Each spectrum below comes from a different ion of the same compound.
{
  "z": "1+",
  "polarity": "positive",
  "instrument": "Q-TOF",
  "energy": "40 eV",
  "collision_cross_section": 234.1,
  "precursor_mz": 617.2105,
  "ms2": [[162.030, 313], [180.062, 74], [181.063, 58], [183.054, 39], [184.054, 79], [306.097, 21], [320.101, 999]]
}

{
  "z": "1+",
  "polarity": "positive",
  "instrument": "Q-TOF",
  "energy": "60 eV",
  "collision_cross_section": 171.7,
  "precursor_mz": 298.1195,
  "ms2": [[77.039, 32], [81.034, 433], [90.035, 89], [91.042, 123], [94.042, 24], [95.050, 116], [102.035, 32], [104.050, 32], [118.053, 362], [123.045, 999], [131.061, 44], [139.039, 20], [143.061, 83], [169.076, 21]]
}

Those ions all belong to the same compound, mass 297.1106 from 617.2105 as [2M+Na]+; 297.1122 from 298.1195 as [M+H]+.
Which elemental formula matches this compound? C16H15N3O3
What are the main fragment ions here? from the [2M+Na]+ precursor, 320.101 C16H15N3NaO3+
Can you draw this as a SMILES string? CC(=O)Nc1ccccc1-c1noc(-c2cc(C)oc2C)n1
